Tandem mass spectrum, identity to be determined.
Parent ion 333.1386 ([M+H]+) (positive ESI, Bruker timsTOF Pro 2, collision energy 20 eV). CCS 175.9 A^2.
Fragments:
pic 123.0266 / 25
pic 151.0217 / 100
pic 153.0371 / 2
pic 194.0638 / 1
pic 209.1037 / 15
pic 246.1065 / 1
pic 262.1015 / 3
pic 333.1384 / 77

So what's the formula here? C16H20N4O2S. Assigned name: 4-(3-cyclopropylthiophene-2-carbonyl)-2-(3-ethyl-1H-1,2,4-triazol-5-yl)morpholine. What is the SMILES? CCc1n[nH]c(C2CN(C(=O)c3sccc3C3CC3)CCO2)n1.
